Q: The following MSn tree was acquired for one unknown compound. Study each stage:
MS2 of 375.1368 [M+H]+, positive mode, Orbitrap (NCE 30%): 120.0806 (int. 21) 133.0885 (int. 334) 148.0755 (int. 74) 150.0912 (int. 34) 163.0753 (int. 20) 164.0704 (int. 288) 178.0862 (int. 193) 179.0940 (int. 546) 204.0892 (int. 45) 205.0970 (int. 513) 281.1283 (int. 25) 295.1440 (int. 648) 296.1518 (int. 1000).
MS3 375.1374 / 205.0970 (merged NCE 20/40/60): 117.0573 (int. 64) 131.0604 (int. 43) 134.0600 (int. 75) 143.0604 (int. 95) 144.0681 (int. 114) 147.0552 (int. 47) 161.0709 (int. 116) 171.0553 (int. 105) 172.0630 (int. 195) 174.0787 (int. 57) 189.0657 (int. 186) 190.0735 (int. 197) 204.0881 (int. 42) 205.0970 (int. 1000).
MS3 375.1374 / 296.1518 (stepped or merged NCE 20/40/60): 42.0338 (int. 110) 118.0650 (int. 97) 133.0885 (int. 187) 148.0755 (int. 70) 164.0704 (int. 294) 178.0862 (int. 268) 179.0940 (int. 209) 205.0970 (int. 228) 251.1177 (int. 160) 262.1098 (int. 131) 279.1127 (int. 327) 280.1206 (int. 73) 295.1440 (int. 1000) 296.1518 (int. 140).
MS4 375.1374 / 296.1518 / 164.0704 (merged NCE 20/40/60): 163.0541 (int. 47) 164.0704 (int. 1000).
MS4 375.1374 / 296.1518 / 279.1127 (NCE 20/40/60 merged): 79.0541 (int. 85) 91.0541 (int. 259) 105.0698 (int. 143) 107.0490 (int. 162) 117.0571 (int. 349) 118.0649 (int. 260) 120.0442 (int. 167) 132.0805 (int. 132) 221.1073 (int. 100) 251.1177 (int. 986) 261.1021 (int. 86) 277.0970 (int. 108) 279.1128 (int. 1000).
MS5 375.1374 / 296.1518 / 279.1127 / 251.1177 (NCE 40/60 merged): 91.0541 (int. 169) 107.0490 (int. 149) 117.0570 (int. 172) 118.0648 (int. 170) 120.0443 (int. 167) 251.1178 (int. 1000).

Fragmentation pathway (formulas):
C19H23N2O4S+, minus C8H10O2S gives C11H13N2O2+
C19H23N2O4S+, minus CH3O2S gives C18H20N2O2+, minus C9H10N gives C9H10NO2+
C19H23N2O4S+, minus CH3O2S gives C18H20N2O2+, minus CH5 gives C17H15N2O2+, minus CO gives C16H15N2O+
FORMULA	C19H22N2O4S
SMILES	COc1ccc(C2=NN(S(C)(=O)=O)C(c3cccc(C)c3)C2)cc1OC
